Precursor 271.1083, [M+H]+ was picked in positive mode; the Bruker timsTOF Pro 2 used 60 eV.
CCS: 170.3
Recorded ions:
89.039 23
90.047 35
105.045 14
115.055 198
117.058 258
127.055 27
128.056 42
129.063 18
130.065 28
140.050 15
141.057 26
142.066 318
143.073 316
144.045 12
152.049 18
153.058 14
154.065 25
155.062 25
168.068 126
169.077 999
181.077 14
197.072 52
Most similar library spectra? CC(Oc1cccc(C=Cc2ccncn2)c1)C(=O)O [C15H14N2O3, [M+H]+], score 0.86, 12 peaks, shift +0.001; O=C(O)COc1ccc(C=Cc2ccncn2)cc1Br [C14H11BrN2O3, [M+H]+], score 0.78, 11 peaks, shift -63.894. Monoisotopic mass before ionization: 270.1004. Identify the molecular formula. C15H14N2O3. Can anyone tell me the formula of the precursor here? C15H15N2O3+. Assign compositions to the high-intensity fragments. 197.072 C12H9N2O+; 169.077 C11H9N2+; 168.068 C11H8N2+; 115.055 C9H7+; 90.047 C7H6+. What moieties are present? ester, methoxy, benzene ring, pyrimidine. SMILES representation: COC(=O)COc1ccc(C=Cc2ccncn2)cc1.
